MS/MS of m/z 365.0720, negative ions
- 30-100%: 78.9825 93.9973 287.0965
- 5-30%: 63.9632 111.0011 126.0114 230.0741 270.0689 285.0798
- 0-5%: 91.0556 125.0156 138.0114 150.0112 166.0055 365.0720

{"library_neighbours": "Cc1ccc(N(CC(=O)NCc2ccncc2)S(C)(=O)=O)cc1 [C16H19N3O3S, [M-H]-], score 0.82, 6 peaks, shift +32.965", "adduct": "[M-H]-", "formula": "C17H19ClN2O3S", "smiles": "Cc1ccc(CNC(=O)CN(c2ccc(Cl)cc2)S(C)(=O)=O)cc1", "instrument": "Bruker timsTOF Pro 2", "collision_energy": "20/40/60 eV combined", "ccs": "189.3"}
